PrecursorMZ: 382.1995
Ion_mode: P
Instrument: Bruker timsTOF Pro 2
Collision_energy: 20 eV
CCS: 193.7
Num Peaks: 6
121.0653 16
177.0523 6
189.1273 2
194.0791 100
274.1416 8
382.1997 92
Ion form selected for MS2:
[M+H]+
Which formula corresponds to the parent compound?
C19H23N7O2
Structure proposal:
COc1ccccc1C1(CNC(=O)c2nc(C)n(-c3nnc[nH]3)n2)CCCC1
What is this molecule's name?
N-{[1-(2-methoxyphenyl)cyclopentyl]methyl}-5-methyl-1-(4H-1,2,4-triazol-3-yl)-1H-1,2,4-triazole-3-carboxamide
